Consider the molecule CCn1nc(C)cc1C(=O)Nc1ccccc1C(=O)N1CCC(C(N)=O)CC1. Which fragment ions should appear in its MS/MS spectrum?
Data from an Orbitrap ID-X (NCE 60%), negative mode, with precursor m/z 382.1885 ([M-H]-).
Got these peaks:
above 30% of base peak: 41.9981 [CNO-], 81.0454 [C4H5N2-], 161.0352 [C8H5N2O2-]
5-30%: 68.0502 [C4H6N-], 229.0976 [C13H13N2O2-]
below 5%: 92.0500 [C6H6N-], 127.0870, 145.0399, 211.0865
